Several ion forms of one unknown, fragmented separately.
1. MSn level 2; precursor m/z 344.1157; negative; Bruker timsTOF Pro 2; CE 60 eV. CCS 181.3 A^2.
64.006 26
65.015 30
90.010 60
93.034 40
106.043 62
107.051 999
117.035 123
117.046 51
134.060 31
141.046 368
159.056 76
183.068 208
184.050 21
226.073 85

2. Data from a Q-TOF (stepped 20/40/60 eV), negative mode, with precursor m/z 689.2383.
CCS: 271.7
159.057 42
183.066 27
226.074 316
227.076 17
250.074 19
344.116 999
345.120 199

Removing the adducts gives 345.1230 from 344.1157 as [M-H]-; 345.1228 from 689.2383 as [2M-H]-.
formula: C19H15N5O2
fragments: from the [2M-H]- precursor, 344.116 C19H14N5O2-; 226.074 C11H8N5O-
smiles: O=c1[nH]c(NC2COc3ccccc32)nc2c1cnn2-c1ccccc1
